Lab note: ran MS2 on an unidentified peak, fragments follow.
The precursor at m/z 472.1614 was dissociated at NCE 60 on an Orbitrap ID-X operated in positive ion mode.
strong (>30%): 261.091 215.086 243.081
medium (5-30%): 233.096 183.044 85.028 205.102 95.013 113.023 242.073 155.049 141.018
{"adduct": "[M+NH4]+", "formula": "C24H22O9", "name": "Echoside C", "smiles": "O=C(O)C1OC(Oc2c(-c3ccccc3)cc(O)c(-c3ccccc3)c2O)C(O)C(O)C1O"}
